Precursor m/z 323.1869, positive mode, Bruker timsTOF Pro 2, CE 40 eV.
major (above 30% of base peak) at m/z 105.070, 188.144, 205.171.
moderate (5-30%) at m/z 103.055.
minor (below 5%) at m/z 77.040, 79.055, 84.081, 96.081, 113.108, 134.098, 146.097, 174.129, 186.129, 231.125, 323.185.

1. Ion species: [M+H]+
2. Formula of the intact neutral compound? C19H22N4O
3. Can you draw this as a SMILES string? N#Cc1c[nH]c(C(=O)NCC2CCN(CCc3ccccc3)C2)c1
4. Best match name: 4-cyano-N-{[1-(2-phenylethyl)pyrrolidin-3-yl]methyl}-1H-pyrrole-2-carboxamide
